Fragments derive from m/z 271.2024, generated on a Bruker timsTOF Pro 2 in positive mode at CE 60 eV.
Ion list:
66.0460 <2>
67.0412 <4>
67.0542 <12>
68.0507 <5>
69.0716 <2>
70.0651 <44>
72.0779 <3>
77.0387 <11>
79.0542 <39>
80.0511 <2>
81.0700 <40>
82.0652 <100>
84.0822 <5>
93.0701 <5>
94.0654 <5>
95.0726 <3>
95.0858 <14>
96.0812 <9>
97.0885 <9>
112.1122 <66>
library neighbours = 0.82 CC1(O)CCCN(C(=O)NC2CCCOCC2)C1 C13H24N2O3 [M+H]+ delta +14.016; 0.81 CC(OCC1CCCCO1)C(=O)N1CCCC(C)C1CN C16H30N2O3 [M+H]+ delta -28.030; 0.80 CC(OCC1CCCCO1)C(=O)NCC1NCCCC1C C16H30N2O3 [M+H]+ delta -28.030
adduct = [M+H]+
candidate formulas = C14H26N2O3 (+2.9 ppm), C12H23FN6 (-6.3 ppm), C14H26F4 (-7.2 ppm), C7H23FN8O2 (+8.6 ppm)
formula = C14H26N2O3
precursor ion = C14H27N2O3+
smiles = CC(C)(O)CN(C(=O)NC1CCCOCC1)C1CC1
